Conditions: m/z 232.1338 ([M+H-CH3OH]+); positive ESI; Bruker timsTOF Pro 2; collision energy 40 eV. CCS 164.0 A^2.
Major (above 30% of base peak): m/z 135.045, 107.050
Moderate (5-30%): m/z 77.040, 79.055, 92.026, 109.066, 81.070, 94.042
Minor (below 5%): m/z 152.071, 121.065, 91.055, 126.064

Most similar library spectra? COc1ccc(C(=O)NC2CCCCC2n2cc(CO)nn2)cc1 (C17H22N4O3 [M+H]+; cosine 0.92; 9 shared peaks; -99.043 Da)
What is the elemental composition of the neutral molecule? C15H21NO3
State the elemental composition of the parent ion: C14H18NO2+
Main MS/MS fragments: 135.045 C8H7O2+; 107.050 C7H7O+; 92.026 C6H4O+; 79.055 C6H7+; 77.040 C6H5+
Assign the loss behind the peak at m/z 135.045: C6H11N
Translate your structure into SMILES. COc1cccc(C(=O)NCCC2(OC)CCC2)c1
Molecule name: 3-methoxy-N-[2-(1-methoxycyclobutyl)ethyl]benzamide
